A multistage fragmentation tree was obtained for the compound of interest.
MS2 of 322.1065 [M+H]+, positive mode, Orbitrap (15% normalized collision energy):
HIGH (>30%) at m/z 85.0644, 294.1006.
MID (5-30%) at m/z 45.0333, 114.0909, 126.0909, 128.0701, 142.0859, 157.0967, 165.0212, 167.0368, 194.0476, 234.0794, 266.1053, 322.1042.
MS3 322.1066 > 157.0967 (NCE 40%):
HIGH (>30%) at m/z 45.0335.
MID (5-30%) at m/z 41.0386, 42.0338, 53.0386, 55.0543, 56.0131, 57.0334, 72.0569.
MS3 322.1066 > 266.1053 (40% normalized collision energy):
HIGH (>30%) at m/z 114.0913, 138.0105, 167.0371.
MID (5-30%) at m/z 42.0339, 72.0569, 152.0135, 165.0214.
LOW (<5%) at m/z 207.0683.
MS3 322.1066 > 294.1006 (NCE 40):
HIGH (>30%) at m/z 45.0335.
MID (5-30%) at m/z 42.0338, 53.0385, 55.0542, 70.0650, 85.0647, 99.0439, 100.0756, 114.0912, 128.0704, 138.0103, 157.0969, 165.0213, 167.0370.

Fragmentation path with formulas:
C14H17ClN5O2+ -(N2)-> C14H17ClN3O2+
formula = C14H16ClN5O2
name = 2-[5-(4-chlorophenyl)-2H-1,2,3,4-tetrazol-2-yl]-1-(3-methoxy-3-methylazetidin-1-yl)ethan-1-one
smiles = COC1(C)CN(C(=O)Cn2nnc(-c3ccc(Cl)cc3)n2)C1
